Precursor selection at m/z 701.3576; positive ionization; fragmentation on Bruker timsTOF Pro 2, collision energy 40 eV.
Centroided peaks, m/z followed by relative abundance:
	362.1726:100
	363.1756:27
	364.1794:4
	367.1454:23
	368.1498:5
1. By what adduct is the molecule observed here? [2M+Na]+
2. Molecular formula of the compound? C21H25NO3
3. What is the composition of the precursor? C42H50N2NaO6+
